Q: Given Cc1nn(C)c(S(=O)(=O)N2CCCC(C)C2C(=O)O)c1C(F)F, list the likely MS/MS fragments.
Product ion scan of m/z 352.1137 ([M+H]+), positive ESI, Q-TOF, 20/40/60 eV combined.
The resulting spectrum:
strong (>30%): 352.115
medium (5-30%): 96.081 97.089 98.097 105.039 127.067 131.042 147.074 191.030 209.020 286.102 306.109
Collision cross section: 169.0
